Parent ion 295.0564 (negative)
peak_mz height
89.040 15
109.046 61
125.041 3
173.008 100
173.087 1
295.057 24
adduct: [M-H]-
formula: C13H13FN2O3S
fragments: 173.008 C7H6FO2S-; 109.046 C7H6F-; 89.040 C7H5-
rdbe: 8
smiles: Cc1ccc(S(=O)(=O)Nc2nocc2C2CC2)cc1F
instrument: Bruker timsTOF Pro 2
collision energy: 20/40/60 eV combined
ccs: 166.4
